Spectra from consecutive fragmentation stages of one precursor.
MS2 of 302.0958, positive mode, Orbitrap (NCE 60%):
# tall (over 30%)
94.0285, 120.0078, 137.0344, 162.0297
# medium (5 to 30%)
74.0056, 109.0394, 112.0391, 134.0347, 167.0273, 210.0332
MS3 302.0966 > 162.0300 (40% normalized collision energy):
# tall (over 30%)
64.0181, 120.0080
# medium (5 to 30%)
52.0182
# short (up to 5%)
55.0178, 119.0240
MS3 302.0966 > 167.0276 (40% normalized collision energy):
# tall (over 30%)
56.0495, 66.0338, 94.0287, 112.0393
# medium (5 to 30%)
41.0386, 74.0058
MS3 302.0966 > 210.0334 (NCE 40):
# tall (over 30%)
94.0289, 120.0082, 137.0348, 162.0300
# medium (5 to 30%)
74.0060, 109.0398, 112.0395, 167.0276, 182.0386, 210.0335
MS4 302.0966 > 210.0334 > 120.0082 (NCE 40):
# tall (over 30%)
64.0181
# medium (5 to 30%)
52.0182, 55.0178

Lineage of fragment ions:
C15H16N3O2S+ -(C8H12S)-> C7H4N3O2+
C15H16N3O2S+ -(C8H9NO)-> C7H7N2OS+
C15H16N3O2S+ -(C7H8)-> C8H8N3O2S+
- Determine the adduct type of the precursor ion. [M+H]+
- What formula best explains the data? C15H15N3O2S
- Annotated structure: CSc1nc(=O)c2c([nH]1)NC(=O)CC2c1ccc(C)cc1
